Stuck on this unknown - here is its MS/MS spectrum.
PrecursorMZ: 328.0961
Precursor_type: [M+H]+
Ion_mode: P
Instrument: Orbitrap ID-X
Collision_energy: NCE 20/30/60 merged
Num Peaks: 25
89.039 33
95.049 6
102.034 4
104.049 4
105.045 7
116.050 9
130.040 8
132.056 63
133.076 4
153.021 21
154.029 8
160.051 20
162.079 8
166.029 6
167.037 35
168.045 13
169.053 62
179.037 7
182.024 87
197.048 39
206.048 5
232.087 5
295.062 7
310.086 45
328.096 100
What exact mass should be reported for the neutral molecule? 327.0887
Give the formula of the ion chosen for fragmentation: C16H15ClN5O+
Note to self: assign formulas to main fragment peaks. 310.086 C16H13ClN5+, 197.048 C9H10ClN2O+, 182.024 C8H7ClN2O+, 169.053 C8H10ClN2+, 167.037 C8H8ClN2+, 160.051 C8H6N3O+, 153.021 C7H6ClN2+, 132.056 C7H6N3+
Give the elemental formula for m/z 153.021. C7H6ClN2+
What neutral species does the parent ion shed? H2O (water) to 310.086
Identify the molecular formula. C16H14ClN5O
Calc. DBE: 12
Which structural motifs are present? amide; aniline nitrogen; benzene ring; aryl chloride
Structure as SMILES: CN(C)c1c(Cl)cccc1NC(=O)c1nnc2ccccc2n1
